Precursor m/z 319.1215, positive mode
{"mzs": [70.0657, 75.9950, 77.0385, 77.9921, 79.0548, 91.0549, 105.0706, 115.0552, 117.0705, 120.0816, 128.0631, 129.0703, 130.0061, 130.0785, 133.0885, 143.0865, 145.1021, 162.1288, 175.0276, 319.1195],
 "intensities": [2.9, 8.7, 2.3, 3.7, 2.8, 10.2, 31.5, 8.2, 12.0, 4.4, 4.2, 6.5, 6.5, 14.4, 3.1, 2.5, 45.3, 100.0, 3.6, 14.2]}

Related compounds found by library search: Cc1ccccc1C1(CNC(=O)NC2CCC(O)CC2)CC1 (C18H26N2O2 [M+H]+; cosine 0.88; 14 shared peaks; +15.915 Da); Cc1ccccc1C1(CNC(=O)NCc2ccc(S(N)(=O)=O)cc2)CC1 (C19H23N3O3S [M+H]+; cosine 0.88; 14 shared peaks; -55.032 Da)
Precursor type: [M+H]+
Neutral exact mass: 318.1135
Formulas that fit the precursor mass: C17H19ClN2O2 (+2.3 ppm), C15H15FN4O3 (+4.4 ppm), C14H19FO7 (+8.6 ppm); 60 CHNOPSFCl formulas within 10 ppm
What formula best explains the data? C17H19ClN2O2
Output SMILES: Cc1ccccc1C(NC(=O)Cc1c(C)noc1Cl)C1CC1
Name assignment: 2-(5-chloro-3-methyl-1,2-oxazol-4-yl)-N-[cyclopropyl(2-methylphenyl)methyl]acetamide
MS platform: Bruker timsTOF Pro 2
Which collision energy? stepped 20/40/60 eV
CCS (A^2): 172.4
